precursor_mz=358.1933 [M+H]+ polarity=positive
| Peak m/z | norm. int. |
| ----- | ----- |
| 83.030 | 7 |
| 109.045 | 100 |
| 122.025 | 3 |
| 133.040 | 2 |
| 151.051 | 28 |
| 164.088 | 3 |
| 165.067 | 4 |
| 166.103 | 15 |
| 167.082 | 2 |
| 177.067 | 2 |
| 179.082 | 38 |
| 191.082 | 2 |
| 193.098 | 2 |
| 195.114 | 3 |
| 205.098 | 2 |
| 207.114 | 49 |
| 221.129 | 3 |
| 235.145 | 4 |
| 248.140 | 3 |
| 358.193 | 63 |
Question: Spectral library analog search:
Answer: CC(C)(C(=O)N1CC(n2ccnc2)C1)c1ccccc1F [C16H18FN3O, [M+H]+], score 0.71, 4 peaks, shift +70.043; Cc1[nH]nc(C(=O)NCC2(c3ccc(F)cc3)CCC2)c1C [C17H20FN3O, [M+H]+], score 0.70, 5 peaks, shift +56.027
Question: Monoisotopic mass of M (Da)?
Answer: 357.1853
Question: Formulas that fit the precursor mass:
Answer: C14H32ClN3O3S (+2.1 ppm), C20H24FN3O2 (+2.2 ppm), C16H33Cl2NO3 (+6.4 ppm); 47 CHNOPSFCl formulas within 10 ppm
Question: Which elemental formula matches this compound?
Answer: C20H24FN3O2
Question: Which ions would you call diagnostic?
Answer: 109.045 = fluorobenzyl
Question: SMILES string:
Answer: CCOC(=O)c1ccc(N2CCCN(Cc3ccc(F)cc3)CC2)nc1
Question: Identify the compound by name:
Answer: ethyl 6-{4-[(4-fluorophenyl)methyl]-1,4-diazepan-1-yl}pyridine-3-carboxylate
Question: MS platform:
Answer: Bruker timsTOF Pro 2
Question: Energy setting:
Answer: stepped 20/40/60 eV
Question: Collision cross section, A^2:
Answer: 185.0
